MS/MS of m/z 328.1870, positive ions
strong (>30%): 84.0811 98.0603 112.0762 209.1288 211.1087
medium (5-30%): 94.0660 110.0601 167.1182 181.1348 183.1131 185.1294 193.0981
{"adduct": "[M+H]+", "candidate_formulas": "C15H25N3O5 (+0.9 ppm), C16H29N3S2 (-1.7 ppm), C18H30ClNS (+3.0 ppm), C16H21N7O (-3.2 ppm), C11H21N9O3 (+9.1 ppm); 29 CHNOPSFCl formulas within 10 ppm", "formula": "C15H25N3O5", "fragments": "211.1087 C10H15N2O3+, 209.1288 C11H17N2O2+, 112.0762 C6H10NO+, 98.0603 C5H8NO+, 84.0811 C5H10N+", "smiles": "CC(O)(CNC(=O)C1CCCN(C(=O)N2CCCC2)C1)C(=O)O", "instrument": "Bruker timsTOF Pro 2", "collision_energy": "40 eV", "ccs": "176.2"}
